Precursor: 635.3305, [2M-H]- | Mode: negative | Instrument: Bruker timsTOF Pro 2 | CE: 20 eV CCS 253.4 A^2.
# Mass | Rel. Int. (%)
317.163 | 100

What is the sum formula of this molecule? C16H22N4O3. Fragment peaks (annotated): 317.163 C16H21N4O3-.
